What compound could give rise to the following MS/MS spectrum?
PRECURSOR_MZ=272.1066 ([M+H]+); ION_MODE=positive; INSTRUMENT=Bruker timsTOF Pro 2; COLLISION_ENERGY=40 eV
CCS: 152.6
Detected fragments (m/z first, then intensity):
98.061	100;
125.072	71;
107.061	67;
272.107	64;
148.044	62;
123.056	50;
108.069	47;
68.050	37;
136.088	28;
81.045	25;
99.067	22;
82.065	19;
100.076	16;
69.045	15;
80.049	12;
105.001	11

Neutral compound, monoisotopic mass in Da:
271.0991
Precursor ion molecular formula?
C11H18N3O3S+
Fragment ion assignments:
125.072 C6H9N2O+; 107.061 C6H7N2+; 98.061 C5H8NO+
Q: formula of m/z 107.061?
C6H7N2+
Precursor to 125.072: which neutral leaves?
C5H9NO2S
Candidate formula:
C11H17N3O3S
Rings/DBs:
5
Which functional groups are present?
sulfonamide; morpholine; pyrazole
Which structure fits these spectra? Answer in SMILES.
O=S(=O)(C1CC1)N1CCOC(Cn2cccn2)C1
Give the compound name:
4-(cyclopropanesulfonyl)-2-[(1H-pyrazol-1-yl)methyl]morpholine
